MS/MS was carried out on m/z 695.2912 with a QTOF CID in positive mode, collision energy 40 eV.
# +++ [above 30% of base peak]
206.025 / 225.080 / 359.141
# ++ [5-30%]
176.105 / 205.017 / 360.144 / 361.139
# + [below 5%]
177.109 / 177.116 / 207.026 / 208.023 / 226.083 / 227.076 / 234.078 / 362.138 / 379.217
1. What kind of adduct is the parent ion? [2M+Na]+
2. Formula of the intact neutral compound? C17H24N2O3S
3. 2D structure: CC(C(=O)N1CCCCCC1)S(=O)Cc1cccc(C(N)=O)c1
